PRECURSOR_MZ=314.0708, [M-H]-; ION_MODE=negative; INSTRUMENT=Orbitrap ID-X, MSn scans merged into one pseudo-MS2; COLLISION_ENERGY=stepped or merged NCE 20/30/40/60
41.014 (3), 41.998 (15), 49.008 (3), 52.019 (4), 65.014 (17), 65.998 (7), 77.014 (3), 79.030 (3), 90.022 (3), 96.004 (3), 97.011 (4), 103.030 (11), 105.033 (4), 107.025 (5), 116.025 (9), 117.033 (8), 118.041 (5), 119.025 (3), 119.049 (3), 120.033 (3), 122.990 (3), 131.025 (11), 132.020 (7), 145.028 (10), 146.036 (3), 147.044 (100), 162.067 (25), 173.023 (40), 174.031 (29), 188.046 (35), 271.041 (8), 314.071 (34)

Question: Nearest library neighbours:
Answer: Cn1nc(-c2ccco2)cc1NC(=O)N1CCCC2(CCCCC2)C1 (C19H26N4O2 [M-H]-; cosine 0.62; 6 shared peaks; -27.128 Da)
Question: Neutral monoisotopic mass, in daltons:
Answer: 315.0790
Question: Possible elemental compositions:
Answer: C12H15FN3O4P (-1.1 ppm), C14H13N5O2S (-2.9 ppm), C9H16F2N3O5P (-4.7 ppm); 28 CHNOPSFCl formulas within 5 ppm
Question: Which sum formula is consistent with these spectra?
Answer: C14H13N5O2S
Question: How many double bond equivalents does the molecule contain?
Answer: 11
Question: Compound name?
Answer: N-[3-methoxy-5-(1H-tetraazol-1-yl)phenyl]-2-(2-thienyl)acetamide
Question: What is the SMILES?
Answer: COc1cc(NC(=O)Cc2cccs2)cc(-n2cnnn2)c1
